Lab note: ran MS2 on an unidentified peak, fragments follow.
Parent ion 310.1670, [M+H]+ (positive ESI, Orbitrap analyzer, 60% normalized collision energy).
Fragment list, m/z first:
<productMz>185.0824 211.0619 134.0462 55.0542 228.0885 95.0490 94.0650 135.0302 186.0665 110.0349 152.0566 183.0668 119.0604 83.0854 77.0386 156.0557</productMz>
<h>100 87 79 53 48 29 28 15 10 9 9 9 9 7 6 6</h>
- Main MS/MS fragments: 228.0885 C11H10N5O+, 211.0619 C11H7N4O+, 185.0824 C10H9N4+, 134.0462 C5H4N5+, 55.0542 C4H7+
- Which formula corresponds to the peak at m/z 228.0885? C11H10N5O+
- What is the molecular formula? C17H19N5O
- Can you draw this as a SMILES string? c1ccc(Oc2nc(NC3CCCCC3)c3[nH]cnc3n2)cc1
